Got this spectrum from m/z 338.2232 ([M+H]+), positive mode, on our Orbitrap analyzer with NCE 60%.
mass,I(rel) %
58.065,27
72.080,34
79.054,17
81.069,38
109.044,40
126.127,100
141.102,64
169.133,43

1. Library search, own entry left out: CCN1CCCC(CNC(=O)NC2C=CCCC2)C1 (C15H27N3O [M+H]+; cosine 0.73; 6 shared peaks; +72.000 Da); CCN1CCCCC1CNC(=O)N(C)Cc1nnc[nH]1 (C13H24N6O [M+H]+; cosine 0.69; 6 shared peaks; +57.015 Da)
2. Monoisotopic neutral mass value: 337.2166
3. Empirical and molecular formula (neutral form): C18H28FN3O2
4. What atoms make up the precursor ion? C18H29FN3O2+
5. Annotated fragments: 169.133 C9H17N2O+, 141.102 C7H13N2O+, 126.127 C8H16N+
6. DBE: 6
7. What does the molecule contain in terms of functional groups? alcohol, tertiary amine, urea, benzene ring, piperidine, aryl fluoride
8. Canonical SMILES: CCN1CCCCC1CNC(=O)NCC(CO)c1ccc(F)cc1
